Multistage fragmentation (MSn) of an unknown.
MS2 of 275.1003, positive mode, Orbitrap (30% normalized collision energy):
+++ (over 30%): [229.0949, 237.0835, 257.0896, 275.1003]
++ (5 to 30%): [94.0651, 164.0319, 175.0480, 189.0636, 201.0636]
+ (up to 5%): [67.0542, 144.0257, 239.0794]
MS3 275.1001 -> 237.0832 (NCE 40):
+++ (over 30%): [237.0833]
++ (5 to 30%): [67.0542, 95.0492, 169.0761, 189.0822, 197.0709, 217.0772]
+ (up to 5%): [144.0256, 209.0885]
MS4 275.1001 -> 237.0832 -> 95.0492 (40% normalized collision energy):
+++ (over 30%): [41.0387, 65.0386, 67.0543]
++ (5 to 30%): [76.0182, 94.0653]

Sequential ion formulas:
C12H14F3N2O2+ -(FH3O)-> C12H11F2N2O+ -(C6H4F2N2)-> C6H7O+
Q: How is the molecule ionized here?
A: [M+H]+
Q: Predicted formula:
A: C12H13F3N2O2
Q: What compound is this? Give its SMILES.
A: O=C(O)C1CCCN(c2ncccc2C(F)(F)F)C1
Q: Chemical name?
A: 1-[3-(trifluoromethyl)pyridin-2-yl]piperidine-3-carboxylic acid
